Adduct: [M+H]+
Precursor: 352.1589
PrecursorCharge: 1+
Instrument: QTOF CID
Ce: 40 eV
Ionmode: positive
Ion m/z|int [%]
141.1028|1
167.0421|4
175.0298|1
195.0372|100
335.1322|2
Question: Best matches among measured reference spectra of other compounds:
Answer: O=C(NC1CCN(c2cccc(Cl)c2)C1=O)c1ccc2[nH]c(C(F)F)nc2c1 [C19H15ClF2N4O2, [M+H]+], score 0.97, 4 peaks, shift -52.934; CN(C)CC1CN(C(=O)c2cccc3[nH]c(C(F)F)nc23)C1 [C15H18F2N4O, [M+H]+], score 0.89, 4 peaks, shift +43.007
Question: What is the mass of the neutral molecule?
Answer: 351.1507
Question: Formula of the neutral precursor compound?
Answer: C16H19F2N5O2
Question: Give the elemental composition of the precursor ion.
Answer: C16H20F2N5O2+
Question: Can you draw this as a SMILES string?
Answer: C(=O)(NCC1CCCN(C(N)=O)C1)c1ccc2[nH]c(C(F)F)nc2c1
